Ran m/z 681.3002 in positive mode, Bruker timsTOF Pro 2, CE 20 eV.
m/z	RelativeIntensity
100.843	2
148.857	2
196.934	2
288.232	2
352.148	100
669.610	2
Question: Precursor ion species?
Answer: [2M+Na]+
Question: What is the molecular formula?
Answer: C18H23N3OS
